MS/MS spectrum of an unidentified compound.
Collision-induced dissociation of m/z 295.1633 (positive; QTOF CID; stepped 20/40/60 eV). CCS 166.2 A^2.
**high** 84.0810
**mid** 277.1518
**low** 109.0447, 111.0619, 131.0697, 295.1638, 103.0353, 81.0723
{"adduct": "[M+H]+", "formula": "C13H21F3N2O2", "smiles": "CC1(O)CC(NC(=O)NC(C2CCCC2)C(F)(F)F)C1"}
